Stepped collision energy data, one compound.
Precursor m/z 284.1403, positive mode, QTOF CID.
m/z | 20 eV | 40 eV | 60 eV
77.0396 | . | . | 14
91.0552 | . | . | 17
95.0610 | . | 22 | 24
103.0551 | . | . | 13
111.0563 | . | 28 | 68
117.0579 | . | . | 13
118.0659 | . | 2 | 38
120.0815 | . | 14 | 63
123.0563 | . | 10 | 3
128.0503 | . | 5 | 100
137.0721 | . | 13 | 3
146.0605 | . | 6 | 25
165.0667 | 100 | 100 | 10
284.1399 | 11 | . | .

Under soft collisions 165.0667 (C8H9N2O2+) leads; under hard collisions 128.0503 (C9H6N+) leads.
Adduct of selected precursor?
[M+H]+
Which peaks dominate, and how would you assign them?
165.0667 C8H9N2O2+, 146.0605 C9H8NO+, 137.0721 C7H9N2O+, 128.0503 C9H6N+, 120.0815 C8H10N+, 118.0659 C8H8N+, 117.0579 C8H7N+, 111.0563 C5H7N2O+
Deduce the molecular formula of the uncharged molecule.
C16H17N3O2
Any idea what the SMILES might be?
O=C(CCc1nnc(C2CC2)o1)N1CCc2ccccc21
